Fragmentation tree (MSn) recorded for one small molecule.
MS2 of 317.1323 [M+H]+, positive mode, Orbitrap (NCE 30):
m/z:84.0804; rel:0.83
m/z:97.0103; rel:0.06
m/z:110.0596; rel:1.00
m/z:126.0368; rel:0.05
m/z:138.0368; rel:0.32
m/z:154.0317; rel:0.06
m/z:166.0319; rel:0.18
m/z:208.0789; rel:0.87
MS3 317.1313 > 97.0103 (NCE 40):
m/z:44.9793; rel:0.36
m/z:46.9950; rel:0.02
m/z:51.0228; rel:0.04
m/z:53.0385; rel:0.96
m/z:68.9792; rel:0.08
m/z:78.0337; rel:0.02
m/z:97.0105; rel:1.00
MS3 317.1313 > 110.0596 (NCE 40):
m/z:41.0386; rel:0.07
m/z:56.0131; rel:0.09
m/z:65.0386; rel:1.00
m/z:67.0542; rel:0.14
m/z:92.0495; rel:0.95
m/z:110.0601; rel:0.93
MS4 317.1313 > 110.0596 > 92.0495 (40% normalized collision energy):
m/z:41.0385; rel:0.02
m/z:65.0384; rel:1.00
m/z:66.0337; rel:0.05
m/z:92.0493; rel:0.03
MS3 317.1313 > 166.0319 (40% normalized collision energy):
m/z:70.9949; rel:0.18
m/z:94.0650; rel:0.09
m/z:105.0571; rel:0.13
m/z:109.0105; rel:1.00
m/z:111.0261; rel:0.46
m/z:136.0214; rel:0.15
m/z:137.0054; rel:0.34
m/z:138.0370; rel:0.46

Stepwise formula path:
C17H21N2O2S+ -(C12H16N2O2)-> C5H5S+
C17H21N2O2S+ -(C11H13NOS)-> C6H8NO+ -(H2O)-> C6H6N+
C17H21N2O2S+ -(C9H13NO)-> C8H8NOS+
Q: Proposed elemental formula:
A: C17H20N2O2S
Q: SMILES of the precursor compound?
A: Cc1cccc(OC2CCN(C(=O)Cc3cccs3)CC2)n1
